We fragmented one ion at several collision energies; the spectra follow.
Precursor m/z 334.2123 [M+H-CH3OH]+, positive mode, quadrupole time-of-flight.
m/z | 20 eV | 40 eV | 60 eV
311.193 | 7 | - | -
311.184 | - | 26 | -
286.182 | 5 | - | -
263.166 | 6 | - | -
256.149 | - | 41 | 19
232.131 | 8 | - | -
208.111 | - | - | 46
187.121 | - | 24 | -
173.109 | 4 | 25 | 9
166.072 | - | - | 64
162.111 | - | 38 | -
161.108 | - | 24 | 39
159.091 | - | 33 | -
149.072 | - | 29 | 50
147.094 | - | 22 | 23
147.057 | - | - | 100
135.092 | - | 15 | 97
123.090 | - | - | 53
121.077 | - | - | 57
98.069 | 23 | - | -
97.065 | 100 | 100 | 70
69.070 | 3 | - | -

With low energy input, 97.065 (C6H9O+) is the prominent product ion; with high energy input, 147.057 (C8H7N2O+) is.
Fragments: 173.109 C11H13N2+; 161.108 C10H13N2+; 159.091 C10H11N2+; 149.072 C8H9N2O+; 147.094 C9H11N2+; 147.057 C8H7N2O+; 135.092 C8H11N2+; 121.077 C7H9N2+
Formula: C19H31N3O4
Smiles: O=C(O)CCC1CCCN(C(=O)C2CCCN(C(=O)N3CCCC3)C2)C1
